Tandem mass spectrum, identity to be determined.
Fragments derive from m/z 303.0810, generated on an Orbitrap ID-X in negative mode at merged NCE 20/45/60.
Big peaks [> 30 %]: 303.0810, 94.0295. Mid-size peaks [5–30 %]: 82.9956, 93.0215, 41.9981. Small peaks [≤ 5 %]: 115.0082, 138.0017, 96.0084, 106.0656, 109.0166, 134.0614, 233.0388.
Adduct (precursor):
[M-H]-
What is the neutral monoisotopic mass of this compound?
304.0882
Annotate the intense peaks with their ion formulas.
94.0295 C5H4NO-, 93.0215 C5H3NO-, 82.9956 C4H3S-
Are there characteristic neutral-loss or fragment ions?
41.9981 = cyanate
Give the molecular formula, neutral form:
C15H16N2O3S
Q: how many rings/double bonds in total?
9
Which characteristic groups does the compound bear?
amide; pyridine; thiophene
Structure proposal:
O=C(NCc1cccs1)c1ccnc(OC2CCOC2)c1
